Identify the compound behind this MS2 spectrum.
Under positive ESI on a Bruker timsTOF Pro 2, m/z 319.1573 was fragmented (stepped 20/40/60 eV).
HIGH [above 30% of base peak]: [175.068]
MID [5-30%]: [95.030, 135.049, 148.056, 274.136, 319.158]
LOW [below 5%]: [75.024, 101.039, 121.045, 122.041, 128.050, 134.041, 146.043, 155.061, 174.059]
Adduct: [M+H]+
Formula: C16H19FN4O2
Name: (2R,3S)-4-{[1-(4-fluorophenyl)-1H-pyrazol-3-yl]methyl}-2-methylmorpholine-3-carboxamide
Smiles: CC1OCCN(Cc2ccn(-c3ccc(F)cc3)n2)C1C(N)=O
